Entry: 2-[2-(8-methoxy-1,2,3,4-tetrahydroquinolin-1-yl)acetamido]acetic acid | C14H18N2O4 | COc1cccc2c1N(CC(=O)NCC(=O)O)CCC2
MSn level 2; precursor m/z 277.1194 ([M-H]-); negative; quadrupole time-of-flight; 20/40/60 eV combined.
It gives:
```
74.025: 0.59 C2H4NO2-
132.045: 0.06 C8H6NO-
146.062: 0.19 C9H8NO-
147.068: 0.17
148.077: 0.03 C9H10NO-
173.072: 0.13 C10H9N2O-
201.104: 0.06 C12H13N2O-
277.120: 1.00 C14H17N2O4-
```
Ion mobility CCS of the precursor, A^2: 170.3
